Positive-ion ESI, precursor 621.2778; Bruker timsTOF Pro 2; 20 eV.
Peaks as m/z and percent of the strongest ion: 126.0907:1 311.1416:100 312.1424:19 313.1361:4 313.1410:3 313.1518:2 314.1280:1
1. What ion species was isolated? [2M+H]+
2. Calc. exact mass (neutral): 310.1351
3. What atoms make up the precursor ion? C30H45N4O6S2+
4. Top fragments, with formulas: 311.1416 C15H23N2O3S+
5. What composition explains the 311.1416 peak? C15H23N2O3S+
6. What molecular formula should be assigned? C15H22N2O3S
7. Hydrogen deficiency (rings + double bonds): 6
8. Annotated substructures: lactam; sulfone; aniline nitrogen; benzene ring
9. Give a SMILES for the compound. CCS(=O)(=O)c1ccc(NC(C)CN2CCCC2=O)cc1
10. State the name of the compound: 1-(2-{[4-(ethanesulfonyl)phenyl]amino}propyl)pyrrolidin-2-one
